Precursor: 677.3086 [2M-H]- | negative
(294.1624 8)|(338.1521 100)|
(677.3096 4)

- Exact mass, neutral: 339.1583
- Elemental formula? C19H21N3O3
- SMILES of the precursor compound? O=C(CC1=CCCCC1)NCc1cccc(-n2ccc(C(=O)O)n2)c1
- MS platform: Bruker timsTOF Pro 2
- Energy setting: 20 eV
- Collision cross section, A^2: 255.0
